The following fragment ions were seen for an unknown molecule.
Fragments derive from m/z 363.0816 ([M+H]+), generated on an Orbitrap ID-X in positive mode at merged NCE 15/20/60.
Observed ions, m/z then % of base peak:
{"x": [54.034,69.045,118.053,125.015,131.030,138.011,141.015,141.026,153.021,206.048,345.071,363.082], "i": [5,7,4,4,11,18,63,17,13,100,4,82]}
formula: C17H13ClF2N4O
groups: amide, benzene ring, aryl fluoride, aryl chloride
smiles: O=C(NCCc1nc(-c2ccc(Cl)cc2)n[nH]1)c1cc(F)cc(F)c1
